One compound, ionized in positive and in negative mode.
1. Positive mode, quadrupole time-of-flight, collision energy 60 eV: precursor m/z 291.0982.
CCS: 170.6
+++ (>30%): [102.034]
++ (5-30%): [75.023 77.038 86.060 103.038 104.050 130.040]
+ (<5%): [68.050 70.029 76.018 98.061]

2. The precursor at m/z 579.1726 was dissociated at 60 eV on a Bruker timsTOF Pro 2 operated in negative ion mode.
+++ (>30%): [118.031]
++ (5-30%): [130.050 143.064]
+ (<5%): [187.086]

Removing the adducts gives 290.0909 from 291.0982 as [M+H]+, 290.0899 from 579.1726 as [2M-H]-.
1. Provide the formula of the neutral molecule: C14H14N2O5
2. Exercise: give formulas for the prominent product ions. from the [M+H]+ precursor, 104.050 C7H6N+, 102.034 C7H4N+, 86.060 C4H8NO+, 77.038 C6H5+, 75.023 C6H3+
3. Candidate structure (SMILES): N#Cc1ccc(OCC(=O)N2CCOC(C(=O)O)C2)cc1
